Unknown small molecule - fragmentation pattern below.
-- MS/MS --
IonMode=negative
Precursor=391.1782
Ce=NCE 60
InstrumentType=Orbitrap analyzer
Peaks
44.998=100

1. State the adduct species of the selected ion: [M+HCOO]-
2. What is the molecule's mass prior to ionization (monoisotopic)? 346.1805
3. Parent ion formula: C19H24FN4O4-
4. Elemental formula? C18H23FN4O2
5. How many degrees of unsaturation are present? 9
6. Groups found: lactam; urea; benzene ring; indole; piperazine; aryl fluoride
7. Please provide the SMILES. CC1CN(C(=O)NCCc2cn(C)c3cc(F)ccc23)CC(=O)N1C
